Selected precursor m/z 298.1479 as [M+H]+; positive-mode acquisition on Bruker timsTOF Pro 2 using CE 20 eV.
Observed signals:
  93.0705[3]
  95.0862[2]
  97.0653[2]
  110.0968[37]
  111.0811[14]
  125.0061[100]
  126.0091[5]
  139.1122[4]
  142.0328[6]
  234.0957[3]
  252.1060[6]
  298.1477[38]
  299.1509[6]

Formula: C15H23NO3S
Rdbe: 5
Smiles: CCOC1CC(CO)(NC(=O)c2cscc2C)C1(C)C
